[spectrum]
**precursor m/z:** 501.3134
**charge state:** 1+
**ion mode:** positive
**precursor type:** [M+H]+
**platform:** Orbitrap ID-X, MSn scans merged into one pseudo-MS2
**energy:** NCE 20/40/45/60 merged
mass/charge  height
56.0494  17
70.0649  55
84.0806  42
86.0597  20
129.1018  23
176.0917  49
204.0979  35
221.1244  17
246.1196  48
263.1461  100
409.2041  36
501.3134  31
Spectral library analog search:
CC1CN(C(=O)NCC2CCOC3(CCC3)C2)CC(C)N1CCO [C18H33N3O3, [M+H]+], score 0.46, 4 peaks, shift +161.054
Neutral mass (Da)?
500.3071
Possible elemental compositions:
C22H38F6N6 (-0.2 ppm), C21H40N8O6 (-1.9 ppm), C24H41F5N2O3 (+4.8 ppm); 60 CHNOPSFCl formulas within 5 ppm
Formula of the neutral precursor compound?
C21H40N8O6
Is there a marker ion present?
70.0649 = pyrrolinium (proline/pyrrolidine immonium)
Groups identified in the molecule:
carboxylic acid, amide, alcohol, primary amine, guanidine, pyrrolidine
Structural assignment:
CC(O)C(N)C(=O)NC(CCCCN)C(=O)N1CCCC1C(=O)NC(CCCN=C(N)N)C(=O)O
What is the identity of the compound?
Tuftsin
